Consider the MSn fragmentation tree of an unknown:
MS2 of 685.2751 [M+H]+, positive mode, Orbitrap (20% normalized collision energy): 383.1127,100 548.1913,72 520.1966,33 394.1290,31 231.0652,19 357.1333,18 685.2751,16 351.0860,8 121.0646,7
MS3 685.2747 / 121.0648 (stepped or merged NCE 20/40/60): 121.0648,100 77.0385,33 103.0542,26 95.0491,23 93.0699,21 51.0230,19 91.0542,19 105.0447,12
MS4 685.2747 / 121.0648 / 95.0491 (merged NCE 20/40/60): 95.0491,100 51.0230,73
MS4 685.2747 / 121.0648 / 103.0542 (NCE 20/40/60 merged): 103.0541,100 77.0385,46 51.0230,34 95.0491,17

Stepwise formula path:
C38H41N2O10+, minus C30H32N2O9 gives C8H9O+, minus C2H2 gives C6H7O+
C38H41N2O10+, minus C30H32N2O9 gives C8H9O+, minus H2O gives C8H7+
formula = C38H40N2O10
class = Lignans, neolignans and related compounds > Aryltetralin lignans
np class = Shikimates and Phenylpropanoids; Lignans; Arylnaphthalene and aryltetralin lignans
smiles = COc1cc(C2c3c(cc(OC)c(O)c3OC)C=C(C(=O)NCCc3ccc(O)cc3)C2C(=O)NCCc2ccc(O)cc2)cc(OC)c1O
name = C38H40N2O10
